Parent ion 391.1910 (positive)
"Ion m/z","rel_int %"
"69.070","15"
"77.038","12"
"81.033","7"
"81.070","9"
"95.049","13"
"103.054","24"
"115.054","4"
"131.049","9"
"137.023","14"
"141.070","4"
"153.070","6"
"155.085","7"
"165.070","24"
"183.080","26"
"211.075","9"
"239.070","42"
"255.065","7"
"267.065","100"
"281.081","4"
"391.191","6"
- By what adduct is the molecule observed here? [M+H]+
- Which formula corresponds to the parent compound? C25H26O4
- Which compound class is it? Isoflav-2-enes
- Which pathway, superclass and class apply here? Shikimates and Phenylpropanoids > Isoflavonoids > Isoflavones
- Substructure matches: phenol, benzene ring, prenyl
- Give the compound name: Corylifol A
- Structure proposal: CC(C)=CCCC(C)=CCc1cc(-c2coc3cc(O)ccc3c2=O)ccc1O
- Which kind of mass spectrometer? Orbitrap ID-X, MSn scans merged into one pseudo-MS2
- CE: NCE 20/30/40/60 merged
